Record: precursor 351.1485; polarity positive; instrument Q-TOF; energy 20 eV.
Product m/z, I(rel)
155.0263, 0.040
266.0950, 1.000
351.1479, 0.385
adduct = [M+H]+
candidate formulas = C24H18N2O (-2.0 ppm), C11H17F3N8O2 (-4.1 ppm), C18H23ClN2O3 (+4.3 ppm), C8H18F4N8O3 (-7.4 ppm); 71 CHNOPSFCl formulas within 10 ppm
formula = C18H23ClN2O3
precursor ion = C18H24ClN2O3+
fragments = 266.0950 C14H17ClNO2+, 155.0263 C8H8ClO+
smiles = COc1ccc(Cl)c(CN2C(C(=O)NC3CC3)CC3OCCC32)c1
